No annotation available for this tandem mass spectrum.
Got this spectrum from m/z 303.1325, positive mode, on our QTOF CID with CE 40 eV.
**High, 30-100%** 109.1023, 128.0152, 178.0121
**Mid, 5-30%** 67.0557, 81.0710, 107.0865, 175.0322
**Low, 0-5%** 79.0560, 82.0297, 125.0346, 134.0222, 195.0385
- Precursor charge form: [M+H]+
- Which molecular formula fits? C14H17F3N2O2
- Any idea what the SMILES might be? Cc1noc(C(F)(F)F)c1C(=O)NCC1(C2CC2)CCC1
